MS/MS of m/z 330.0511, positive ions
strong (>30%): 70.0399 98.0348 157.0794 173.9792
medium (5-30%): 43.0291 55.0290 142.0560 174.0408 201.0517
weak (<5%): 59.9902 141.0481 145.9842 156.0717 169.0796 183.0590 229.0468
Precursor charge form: [M+H]+. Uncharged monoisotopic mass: 329.0439. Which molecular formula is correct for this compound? C11H15N5OS3. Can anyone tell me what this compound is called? 2-[(5-amino-1,3,4-thiadiazol-2-yl)sulfanyl]-N-(4-tert-butyl-1,3-thiazol-2-yl)acetamide. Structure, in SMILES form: CC(C)(C)c1csc(NC(=O)CSc2nnc(N)s2)n1. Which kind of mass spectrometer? Orbitrap ID-X. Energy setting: NCE 60.
